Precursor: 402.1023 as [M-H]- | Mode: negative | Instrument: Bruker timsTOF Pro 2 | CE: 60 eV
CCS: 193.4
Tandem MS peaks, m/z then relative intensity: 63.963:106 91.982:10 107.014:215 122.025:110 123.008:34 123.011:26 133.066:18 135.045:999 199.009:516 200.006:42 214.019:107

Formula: C20H21NO6S
Smiles: O=C(O)C1(c2ccccc2)CCN(S(=O)(=O)c2ccc3c(c2)OCCO3)CC1
Name: 1-(2,3-dihydro-1,4-benzodioxine-6-sulfonyl)-4-phenylpiperidine-4-carboxylic acid
